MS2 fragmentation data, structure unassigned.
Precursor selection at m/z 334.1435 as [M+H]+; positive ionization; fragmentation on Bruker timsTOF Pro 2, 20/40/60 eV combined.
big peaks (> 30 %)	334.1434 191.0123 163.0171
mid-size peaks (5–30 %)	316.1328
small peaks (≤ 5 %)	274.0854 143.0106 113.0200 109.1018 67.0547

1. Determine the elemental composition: C16H19F4NO2
2. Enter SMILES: CC(C)C1(CO)CCN(C(=O)c2cc(F)cc(C(F)(F)F)c2)C1
3. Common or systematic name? {1-[3-fluoro-5-(trifluoromethyl)benzoyl]-3-(propan-2-yl)pyrrolidin-3-yl}methanol
